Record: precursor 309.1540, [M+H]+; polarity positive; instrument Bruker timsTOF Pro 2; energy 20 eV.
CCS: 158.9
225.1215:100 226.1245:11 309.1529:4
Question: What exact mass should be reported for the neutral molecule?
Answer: 308.1460
Question: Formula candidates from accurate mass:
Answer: C12H19F3N4O2 (+2.3 ppm), C17H22ClFN2 (+3.8 ppm), C7H20ClF3N8 (+5.1 ppm), C15H18F2N4O (+6.0 ppm), C11H21FN4O5 (-9.3 ppm); 26 CHNOPSFCl formulas within 10 ppm
Question: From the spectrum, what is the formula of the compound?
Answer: C12H19F3N4O2
Question: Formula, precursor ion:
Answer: C12H20F3N4O2+
Question: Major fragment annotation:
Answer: 225.1215 C9H16F3N2O+
Question: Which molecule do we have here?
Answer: 1,1,1-trifluoro-2-methyl-3-[4-methyl-3-(3-methyl-1,2,4-oxadiazol-5-yl)piperazin-1-yl]propan-2-ol
Question: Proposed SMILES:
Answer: Cc1noc(C2CN(CC(C)(O)C(F)(F)F)CCN2C)n1
